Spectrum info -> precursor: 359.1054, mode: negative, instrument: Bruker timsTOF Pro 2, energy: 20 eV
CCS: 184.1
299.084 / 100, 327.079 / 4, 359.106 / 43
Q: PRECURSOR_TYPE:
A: [M-H]-
Q: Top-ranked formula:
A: C18H17FN2O5
Q: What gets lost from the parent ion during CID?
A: CH4O (methanol) to 327.079
Q: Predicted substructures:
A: ester, amide, alcohol, methoxy, benzene ring, aryl fluoride
Q: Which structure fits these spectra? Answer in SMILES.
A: c1(NC(=O)c2ccc(F)cc2)cccc(C(=O)NCC(O)C(=O)OC)c1
